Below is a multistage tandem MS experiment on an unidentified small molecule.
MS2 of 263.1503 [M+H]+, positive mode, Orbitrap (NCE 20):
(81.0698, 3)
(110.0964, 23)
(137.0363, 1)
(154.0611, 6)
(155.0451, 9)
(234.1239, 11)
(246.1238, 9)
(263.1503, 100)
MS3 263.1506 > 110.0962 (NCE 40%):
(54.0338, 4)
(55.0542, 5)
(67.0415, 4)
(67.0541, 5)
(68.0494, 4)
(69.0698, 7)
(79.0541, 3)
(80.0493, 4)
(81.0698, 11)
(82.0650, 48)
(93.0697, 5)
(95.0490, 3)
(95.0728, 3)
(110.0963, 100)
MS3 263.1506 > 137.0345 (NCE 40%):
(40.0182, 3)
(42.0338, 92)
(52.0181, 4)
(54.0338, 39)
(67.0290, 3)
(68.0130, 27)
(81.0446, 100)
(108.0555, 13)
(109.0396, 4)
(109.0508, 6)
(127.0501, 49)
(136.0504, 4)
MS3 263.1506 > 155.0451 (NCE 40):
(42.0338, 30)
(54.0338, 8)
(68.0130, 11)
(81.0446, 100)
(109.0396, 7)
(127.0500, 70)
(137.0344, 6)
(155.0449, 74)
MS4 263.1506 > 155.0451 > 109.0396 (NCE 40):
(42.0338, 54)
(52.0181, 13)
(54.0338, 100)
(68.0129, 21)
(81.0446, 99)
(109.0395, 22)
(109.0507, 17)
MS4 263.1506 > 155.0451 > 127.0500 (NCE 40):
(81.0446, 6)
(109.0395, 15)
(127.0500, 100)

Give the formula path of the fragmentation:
C13H19N4O2+ -(C6H7N3O2)-> C7H12N+
C13H19N4O2+ -(C7H14N2)-> C6H5N2O2+
formula: C13H18N4O2
smiles: Cn1cc(C(=O)NC2CCNC23CCC3)ncc1=O
